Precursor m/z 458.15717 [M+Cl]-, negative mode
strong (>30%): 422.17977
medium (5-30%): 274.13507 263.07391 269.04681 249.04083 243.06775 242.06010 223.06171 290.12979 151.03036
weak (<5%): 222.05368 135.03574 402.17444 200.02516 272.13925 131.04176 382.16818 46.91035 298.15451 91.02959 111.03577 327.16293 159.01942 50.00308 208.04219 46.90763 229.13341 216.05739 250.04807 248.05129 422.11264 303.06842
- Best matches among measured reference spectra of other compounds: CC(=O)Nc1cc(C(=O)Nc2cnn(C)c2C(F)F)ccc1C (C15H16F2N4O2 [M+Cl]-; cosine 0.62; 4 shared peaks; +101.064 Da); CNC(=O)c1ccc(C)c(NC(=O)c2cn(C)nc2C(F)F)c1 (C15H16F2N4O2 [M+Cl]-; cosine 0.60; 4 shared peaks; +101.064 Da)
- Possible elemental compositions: C20H24F3N5O2 (-1.0 ppm), C16H33Cl2F2N3O3 (+2.5 ppm), C20H30ClN5OS (+4.3 ppm), C26H22FN5 (+4.4 ppm); 62 CHNOPSFCl formulas within 5 ppm
- MolecularFormula: C20H24F3N5O2
- Peak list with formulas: 422.17977 C20H23F3N5O2-; 402.17444 C20H22F2N5O2-; 135.03574 C7H4FN2-
- Losses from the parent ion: ClH (hydrogen chloride) to 422.17977
- Sum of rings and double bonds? 10
- Deduced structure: c1cc(F)c(NC(=O)c2cnn(C)c2C(F)F)cc1NC(=O)CN1CCCCC1C
- Instrument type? Orbitrap ID-X
- CE: merged NCE 15/20/60
